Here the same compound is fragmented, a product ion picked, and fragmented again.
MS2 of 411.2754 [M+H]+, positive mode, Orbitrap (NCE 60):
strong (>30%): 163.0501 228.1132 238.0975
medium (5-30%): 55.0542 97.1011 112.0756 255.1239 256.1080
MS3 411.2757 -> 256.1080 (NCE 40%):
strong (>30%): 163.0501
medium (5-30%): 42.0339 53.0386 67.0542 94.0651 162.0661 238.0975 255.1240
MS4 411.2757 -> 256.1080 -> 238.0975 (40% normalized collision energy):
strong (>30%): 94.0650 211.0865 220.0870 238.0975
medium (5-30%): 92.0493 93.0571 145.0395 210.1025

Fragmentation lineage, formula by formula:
C24H35N4O2+ -(C10H21N)-> C14H14N3O2+ -(H2O)-> C14H12N3O+
- Which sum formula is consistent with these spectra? C24H34N4O2
- Resolved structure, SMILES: CCCOc1nc2ccccc2nc1N1CCCC(C(=O)NC2CCCCC2C)C1
